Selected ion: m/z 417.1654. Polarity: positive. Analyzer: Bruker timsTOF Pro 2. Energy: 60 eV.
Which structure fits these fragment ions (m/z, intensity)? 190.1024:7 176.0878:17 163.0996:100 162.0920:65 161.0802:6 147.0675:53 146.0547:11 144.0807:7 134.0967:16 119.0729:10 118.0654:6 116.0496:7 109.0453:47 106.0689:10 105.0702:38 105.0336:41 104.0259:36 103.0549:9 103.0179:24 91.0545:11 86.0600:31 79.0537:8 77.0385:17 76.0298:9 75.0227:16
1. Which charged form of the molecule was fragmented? [M+H-H2O]+
2. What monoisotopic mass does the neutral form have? 434.1676
3. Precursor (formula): C22H26FN2O3S+
4. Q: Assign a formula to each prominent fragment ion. 163.0996 C10H13NO+, 147.0675 C9H9NO+, 109.0453 C7H6F+, 105.0702 C8H9+, 105.0336 C7H5O+
5. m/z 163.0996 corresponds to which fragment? C10H13NO+
6. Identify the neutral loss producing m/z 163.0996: C12H13FNO2S
7. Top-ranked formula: C22H27FN2O4S
8. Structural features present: amide, alcohol, sulfonamide, benzene ring, piperidine, aryl fluoride
9. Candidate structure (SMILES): CCN(C)C(=O)c1cccc(S(=O)(=O)N2CCC(O)(Cc3ccccc3F)CC2)c1
